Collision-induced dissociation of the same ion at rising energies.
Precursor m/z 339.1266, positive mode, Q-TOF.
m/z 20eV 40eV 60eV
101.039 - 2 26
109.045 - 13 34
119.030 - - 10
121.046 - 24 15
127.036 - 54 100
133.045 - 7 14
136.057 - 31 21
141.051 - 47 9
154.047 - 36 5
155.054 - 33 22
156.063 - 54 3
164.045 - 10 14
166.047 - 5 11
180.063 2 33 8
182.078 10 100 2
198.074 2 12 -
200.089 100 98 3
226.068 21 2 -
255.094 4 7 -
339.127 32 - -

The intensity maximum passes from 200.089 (C10H12F2NO+) at low energy to 127.036 (C7H5F2+) at high energy.
Q: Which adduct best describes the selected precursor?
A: [M+H]+
Q: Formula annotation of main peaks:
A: 226.068 C11H10F2NO2+; 200.089 C10H12F2NO+; 198.074 C10H10F2NO+; 182.078 C10H10F2N+; 180.063 C10H8F2N+; 166.047 C9H6F2N+; 164.045 C7H6N3O2+; 156.063 C8H8F2N+
Q: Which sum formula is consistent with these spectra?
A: C15H16F2N4O3
Q: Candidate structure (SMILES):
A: n1onc(CNC(=O)N2CCOC(c3ccc(F)cc3F)C2)c1C
Q: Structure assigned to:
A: 2-(2,4-difluorophenyl)-N-[(4-methyl-1,2,5-oxadiazol-3-yl)methyl]morpholine-4-carboxamide
